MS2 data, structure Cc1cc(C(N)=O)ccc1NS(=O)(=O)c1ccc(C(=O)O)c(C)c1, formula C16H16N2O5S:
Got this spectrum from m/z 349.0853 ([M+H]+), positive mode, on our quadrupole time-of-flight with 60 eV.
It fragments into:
[77.0392,21](C6H5+) [77.0447,5] [78.0476,4](C6H6+) [79.0383,8] [79.0548,9](C6H7+) [89.0392,17](C7H5+) [104.0493,33](C7H6N+) [104.0534,4] [105.0573,27](C7H7N+) [106.0652,100](C7H8N+) [107.0516,7] [118.0428,14](C8H6O+) [148.0626,4] [149.0722,5](C8H9N2O+) [165.0668,6] [178.0639,5] [179.0716,7] [180.0841,12] [181.0881,13] [194.0954,8]
